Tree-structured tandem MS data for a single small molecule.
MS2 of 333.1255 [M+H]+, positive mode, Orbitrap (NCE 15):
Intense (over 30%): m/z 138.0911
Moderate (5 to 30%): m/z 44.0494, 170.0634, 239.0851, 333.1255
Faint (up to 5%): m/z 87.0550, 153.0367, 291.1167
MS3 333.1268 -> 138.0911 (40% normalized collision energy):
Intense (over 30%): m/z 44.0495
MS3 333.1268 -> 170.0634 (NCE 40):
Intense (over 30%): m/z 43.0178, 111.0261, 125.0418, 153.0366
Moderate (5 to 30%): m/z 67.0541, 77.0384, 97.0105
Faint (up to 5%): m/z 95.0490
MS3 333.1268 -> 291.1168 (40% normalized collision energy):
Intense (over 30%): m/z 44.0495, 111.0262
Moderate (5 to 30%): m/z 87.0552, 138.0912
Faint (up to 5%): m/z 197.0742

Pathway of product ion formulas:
C17H21N2O3S+ -(C9H9NO2S)-> C8H12NO+
C17H21N2O3S+ -(C9H9NO2)-> C8H12NOS+
C17H21N2O3S+ -(C2H2O)-> C15H19N2O2S+
Composition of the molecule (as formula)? C17H20N2O3S
Compound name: 1-(2-(5-acetylthiophen-2-yl)ethyl)-3-(2-phenoxyethyl)urea
Tentative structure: CC(=O)c1ccc(CCNC(=O)NCCOc2ccccc2)s1
